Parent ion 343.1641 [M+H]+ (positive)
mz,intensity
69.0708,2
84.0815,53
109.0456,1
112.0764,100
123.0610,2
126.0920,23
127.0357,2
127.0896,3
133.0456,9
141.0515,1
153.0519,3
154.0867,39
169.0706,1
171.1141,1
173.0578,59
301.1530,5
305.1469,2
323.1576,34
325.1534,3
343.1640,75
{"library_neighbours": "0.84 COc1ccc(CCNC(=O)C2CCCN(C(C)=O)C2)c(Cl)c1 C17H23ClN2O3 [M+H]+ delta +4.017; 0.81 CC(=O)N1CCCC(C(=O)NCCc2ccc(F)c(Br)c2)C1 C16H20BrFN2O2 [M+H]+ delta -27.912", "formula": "C17H21F3N2O2", "fragments": "323.1576 C17H21F2N2O2+; 301.1530 C15H20F3N2O+; 173.0578 C9H8F3+; 154.0867 C8H12NO2+; 126.0920 C7H12NO+; 112.0764 C6H10NO+; 84.0815 C5H10N+", "smiles": "C(NC(=O)C1CCCN(C(C)=O)C1)c1ccc(C(F)(F)F)cc1C", "instrument": "Bruker timsTOF Pro 2", "collision_energy": "stepped 20/40/60 eV", "ccs": "178.8"}
